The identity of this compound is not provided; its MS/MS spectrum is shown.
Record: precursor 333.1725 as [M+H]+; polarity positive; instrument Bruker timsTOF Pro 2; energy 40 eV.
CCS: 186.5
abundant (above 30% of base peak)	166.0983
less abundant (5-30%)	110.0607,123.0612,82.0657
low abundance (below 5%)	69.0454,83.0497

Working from [M+H]+: M = 333.1725 - 1.0073 = 332.1652 Da.
Considering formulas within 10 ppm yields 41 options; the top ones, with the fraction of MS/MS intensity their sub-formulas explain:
C10H21FN10S -1.0 ppm, 100%
C17H21FN4O2 +1.1 ppm, 100%
C14H22F2N4O3 -2.3 ppm, 100%
C10H18F2N10O +5.8 ppm, 100%
C12H24N6O3S +6.5 ppm, 100%
Same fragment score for C17H21FN4O2 and C10H21FN10S; reported formula C17H21FN4O2 (error +1.1 ppm, RDBE 9).
Which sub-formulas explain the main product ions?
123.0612 C8H8F+, loss of C9H14N4O2
82.0657 C5H8N+, loss of C12H14FN3O2
69.0454 C3H5N2+, loss of C14H17FN2O2
Substructures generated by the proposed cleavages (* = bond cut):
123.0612 *Cc1ccc(C)c(F)c1
82.0657 *CN1CCC(*)C1
Output: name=N-[(3-fluoro-4-methylphenyl)methyl]-2-[3-(3-methyl-1,2,4-oxadiazol-5-yl)pyrrolidin-1-yl]acetamide; formula=C17H21FN4O2; smiles=Cc1noc(C2CCN(CC(=O)NCc3ccc(C)c(F)c3)C2)n1
